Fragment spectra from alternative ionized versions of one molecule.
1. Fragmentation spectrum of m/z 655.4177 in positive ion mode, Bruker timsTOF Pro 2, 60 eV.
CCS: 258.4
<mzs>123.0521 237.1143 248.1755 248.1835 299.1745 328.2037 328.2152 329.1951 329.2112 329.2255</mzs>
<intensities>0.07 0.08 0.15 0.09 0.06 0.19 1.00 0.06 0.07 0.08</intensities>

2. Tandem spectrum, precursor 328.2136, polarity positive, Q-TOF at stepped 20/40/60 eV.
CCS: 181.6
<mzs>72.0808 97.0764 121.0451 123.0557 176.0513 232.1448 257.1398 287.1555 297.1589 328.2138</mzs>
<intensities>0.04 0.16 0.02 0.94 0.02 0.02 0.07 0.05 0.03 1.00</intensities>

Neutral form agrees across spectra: 327.2052 from 655.4177 as [2M+H]+, 327.2063 from 328.2136 as [M+H]+.
{"formula": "C18H25N5O", "fragments": "from the [M+H]+ precursor, 297.1589 C16H19N5O+; 257.1398 C14H17N4O+; 123.0557 C6H7N2O+; 97.0764 C5H9N2+; 72.0808 C4H10N+", "smiles": "C1CN(CC)CCN1c1cccc(NC(=O)c2cnn(C)c2C)c1"}
